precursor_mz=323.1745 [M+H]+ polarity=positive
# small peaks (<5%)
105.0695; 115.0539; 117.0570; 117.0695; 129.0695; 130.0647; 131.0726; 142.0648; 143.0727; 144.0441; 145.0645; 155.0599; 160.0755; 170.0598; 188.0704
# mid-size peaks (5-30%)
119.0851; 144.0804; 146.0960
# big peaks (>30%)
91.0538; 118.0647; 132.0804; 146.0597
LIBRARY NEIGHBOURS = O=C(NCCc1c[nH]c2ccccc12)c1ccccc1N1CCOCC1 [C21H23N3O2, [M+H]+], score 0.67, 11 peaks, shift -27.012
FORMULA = C20H22N2O2
DIAGNOSTIC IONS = 91.0538 = benzyl/tropylium
SMILES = CC(CNC(Cc1c[nH]c2ccccc12)C(=O)O)c1ccccc1
NAME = N-(2-phenylpropyl)tryptophan
INSTRUMENT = Orbitrap ID-X
COLLISION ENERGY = NCE 60
